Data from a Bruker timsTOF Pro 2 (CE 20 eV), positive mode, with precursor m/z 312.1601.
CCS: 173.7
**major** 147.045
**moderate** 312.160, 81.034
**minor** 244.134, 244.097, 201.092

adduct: [M+H]+
formula: C19H21NO3
groups: amide; benzene ring; furan
smiles: O=C(c1ccc2c(c1)CCO2)N(Cc1ccco1)C1CCCC1
